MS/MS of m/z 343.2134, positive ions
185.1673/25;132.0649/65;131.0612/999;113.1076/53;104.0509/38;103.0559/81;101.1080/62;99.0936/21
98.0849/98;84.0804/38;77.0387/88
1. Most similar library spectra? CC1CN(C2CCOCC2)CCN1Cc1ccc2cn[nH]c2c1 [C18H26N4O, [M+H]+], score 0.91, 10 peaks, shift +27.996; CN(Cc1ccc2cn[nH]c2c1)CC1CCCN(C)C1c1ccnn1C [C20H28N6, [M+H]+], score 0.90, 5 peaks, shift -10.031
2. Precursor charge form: [M+H]+
3. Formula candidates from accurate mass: C12H26N10S (-0.4 ppm), C11H28ClFN8O (+0.8 ppm), C19H26N4O2 (+1.6 ppm), C18H30O6 (+5.5 ppm), C16H30N4O2S (-8.3 ppm); 33 CHNOPSFCl formulas within 10 ppm
4. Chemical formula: C19H26N4O2
5. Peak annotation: 131.0612 C8H7N2+; 98.0849 C5H10N2+; 77.0387 C6H5+
6. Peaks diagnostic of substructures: 77.0387 = phenyl
7. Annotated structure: CC1CN(C2CCOCC2)CCN1C(=O)Cc1ccc2cn[nH]c2c1
8. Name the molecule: 2-(1H-indazol-6-yl)-1-[(2S)-2-methyl-4-(oxan-4-yl)piperazin-1-yl]ethan-1-one
9. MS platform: Bruker timsTOF Pro 2
10. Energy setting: 60 eV
11. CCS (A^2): 175.3
